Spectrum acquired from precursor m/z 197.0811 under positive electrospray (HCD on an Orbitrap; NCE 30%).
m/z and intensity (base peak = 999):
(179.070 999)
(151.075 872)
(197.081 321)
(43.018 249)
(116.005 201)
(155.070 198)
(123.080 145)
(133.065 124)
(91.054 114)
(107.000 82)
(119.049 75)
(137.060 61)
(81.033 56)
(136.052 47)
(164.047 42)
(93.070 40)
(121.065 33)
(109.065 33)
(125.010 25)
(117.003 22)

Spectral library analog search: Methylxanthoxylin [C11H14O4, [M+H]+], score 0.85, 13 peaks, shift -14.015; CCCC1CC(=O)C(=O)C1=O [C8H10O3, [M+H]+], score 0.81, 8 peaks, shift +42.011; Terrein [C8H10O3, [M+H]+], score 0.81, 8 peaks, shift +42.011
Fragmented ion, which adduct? [M+H]+
Which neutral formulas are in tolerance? C10H12O4 (+1.3 ppm), C8H14F2OS (+2.5 ppm), C7H13FO5 (-4.5 ppm)
Based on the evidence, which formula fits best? C10H12O4
Can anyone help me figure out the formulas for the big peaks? 179.070 C10H11O3+; 155.070 C8H11O3+; 151.075 C9H11O2+; 123.080 C8H11O+; 43.018 C2H3O+
Which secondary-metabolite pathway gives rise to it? Polyketides / Phloroglucinols
Structure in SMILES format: COc1cc(O)c(C(C)=O)c(OC)c1
Any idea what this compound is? Xanthoxylin
What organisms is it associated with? Croton nepetifolius, Sebastiania schottiana, Zanthoxylum piasezkii and others
